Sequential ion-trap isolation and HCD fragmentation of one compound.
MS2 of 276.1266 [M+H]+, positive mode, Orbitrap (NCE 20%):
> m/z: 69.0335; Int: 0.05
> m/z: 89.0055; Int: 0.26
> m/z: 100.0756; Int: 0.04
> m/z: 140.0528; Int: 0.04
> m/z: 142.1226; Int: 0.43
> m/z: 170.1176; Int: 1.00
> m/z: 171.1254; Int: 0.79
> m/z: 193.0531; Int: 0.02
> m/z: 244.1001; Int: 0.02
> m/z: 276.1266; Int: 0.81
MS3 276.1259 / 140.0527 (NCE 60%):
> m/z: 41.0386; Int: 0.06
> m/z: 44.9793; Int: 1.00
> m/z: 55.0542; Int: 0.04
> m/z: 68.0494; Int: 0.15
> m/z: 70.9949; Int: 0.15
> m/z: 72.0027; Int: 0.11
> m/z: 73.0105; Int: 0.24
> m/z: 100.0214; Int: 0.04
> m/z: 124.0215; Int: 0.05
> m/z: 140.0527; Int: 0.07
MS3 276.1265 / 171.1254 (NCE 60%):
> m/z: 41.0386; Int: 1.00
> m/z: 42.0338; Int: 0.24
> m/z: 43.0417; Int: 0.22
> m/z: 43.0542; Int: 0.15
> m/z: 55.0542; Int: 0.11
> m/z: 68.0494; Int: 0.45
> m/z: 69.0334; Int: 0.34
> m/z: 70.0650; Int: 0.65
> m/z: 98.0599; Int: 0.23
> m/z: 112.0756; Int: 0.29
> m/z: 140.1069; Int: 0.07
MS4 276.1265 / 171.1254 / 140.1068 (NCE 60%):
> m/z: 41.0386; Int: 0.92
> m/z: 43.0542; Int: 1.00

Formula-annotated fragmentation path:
C12H22NO4S+, minus C3H5O2S gives C9H17NO2+, minus CH3O gives C8H14NO+
formula	C12H21NO4S
smiles	COC1CCN(C(=O)C(C)(C)S(=O)(=O)C2CC2)C1
